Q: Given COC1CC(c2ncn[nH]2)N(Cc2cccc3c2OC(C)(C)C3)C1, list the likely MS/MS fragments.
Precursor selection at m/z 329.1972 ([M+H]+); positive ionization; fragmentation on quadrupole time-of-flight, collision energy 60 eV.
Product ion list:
mz,intensity
91.052,505
119.046,999
161.098,954
255.103,101
